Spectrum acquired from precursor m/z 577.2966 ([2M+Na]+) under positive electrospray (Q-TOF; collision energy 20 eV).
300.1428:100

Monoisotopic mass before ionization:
277.1539
Predicted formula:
C13H19N5O2
